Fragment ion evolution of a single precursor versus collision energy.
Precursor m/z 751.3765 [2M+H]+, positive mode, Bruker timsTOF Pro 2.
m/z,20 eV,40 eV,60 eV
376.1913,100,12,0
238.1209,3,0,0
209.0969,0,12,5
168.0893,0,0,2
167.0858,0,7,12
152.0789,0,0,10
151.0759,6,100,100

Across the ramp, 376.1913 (C24H26NO3+) is the base peak at the low end and 151.0759 (C9H11O2+) at the high end.
Formula	C24H25NO3
Smiles	COc1ccc(CNC(=O)CC(c2ccccc2)c2ccccc2)cc1OC
Name	N-[(3,4-dimethoxyphenyl)methyl]-3,3-diphenylpropanamide
